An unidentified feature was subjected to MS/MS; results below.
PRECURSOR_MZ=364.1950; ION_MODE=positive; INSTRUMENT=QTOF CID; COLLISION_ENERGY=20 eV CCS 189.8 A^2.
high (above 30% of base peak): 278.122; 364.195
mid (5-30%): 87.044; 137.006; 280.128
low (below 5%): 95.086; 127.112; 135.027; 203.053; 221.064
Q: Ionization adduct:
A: [M+H]+
Q: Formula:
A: C20H29NO3S
Q: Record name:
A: N-(3-methoxy-2,2,4-trimethylcyclobutyl)-2-{[(oxolan-2-yl)methyl]sulfanyl}benzamide
Q: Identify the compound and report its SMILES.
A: COC1C(C)C(NC(=O)c2ccccc2SCC2CCCO2)C1(C)C
